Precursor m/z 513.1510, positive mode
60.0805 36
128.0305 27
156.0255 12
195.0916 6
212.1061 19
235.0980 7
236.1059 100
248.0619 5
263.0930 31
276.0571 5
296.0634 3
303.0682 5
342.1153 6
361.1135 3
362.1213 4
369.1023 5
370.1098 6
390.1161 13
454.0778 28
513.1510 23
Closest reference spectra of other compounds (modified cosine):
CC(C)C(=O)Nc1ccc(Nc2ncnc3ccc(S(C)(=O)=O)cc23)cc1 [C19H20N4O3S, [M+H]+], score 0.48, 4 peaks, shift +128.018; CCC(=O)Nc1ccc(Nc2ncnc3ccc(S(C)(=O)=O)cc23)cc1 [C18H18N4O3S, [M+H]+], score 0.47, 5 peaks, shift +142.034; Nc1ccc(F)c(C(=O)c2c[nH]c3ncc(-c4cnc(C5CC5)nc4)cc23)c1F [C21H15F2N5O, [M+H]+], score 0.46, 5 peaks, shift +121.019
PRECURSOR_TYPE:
[M+H]+
exact_mass_neutral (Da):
512.1442
Formula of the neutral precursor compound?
C24H22F2N6O3S
Ontology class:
Organic oxygen compounds > Organooxygen compounds > Carbonyl compounds
Best-matching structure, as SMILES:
CCN(C)S(=O)(=O)Nc1ccc(F)c(C(=O)c2c[nH]c3ncc(-c4cnc(C5CC5)nc4)cc23)c1F
MS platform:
Orbitrap ID-X, MSn scans merged into one pseudo-MS2
Energy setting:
merged NCE 15/20/40/60
